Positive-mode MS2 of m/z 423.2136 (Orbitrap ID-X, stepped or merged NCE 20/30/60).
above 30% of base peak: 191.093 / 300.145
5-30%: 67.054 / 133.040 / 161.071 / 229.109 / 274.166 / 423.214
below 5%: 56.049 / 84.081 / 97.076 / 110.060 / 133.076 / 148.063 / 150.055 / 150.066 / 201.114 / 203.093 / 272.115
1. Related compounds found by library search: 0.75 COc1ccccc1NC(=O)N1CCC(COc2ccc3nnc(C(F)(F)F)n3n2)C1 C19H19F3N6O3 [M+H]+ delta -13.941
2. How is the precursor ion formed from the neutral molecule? [M+H]+
3. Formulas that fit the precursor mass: C22H26N6O3 (-0.7 ppm), C24H29F3O3 (-1.3 ppm), C20H35ClO7 (-1.9 ppm); 62 CHNOPSFCl formulas within 5 ppm
4. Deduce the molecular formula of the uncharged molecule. C22H26N6O3
5. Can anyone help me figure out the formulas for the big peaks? 300.145 C15H18N5O2+, 274.166 C14H20N5O+, 229.109 C12H13N4O+, 191.093 C9H11N4O+, 161.071 C9H9N2O+, 133.040 C7H5N2O+, 67.054 C5H7+
6. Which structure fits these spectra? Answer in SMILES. COc1ccccc1NC(=O)N1CCC(n2nc(-n3nc(C)cc3C)ccc2=O)CC1
